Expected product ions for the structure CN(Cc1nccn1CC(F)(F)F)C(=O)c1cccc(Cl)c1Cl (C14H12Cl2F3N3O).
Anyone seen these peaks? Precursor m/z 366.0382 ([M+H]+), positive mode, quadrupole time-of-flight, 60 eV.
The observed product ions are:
Mass & Abundance \\
74.0165 & 3 \\
108.9849 & 25 \\
113.0518 & 2 \\
144.9616 & 100 \\
163.0486 & 60 \\
172.9594 & 99 \\
CCS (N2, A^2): 173.4
